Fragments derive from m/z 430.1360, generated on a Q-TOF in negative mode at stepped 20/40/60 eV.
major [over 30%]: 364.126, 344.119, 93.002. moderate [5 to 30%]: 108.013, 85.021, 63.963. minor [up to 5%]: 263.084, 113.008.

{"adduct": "[M+HCOO]-", "formula": "C16H21F2N5O2S", "smiles": "c1(NCc2ncnn2CC(F)F)cccc2c1CCN(S(=O)(=O)CC)C2"}
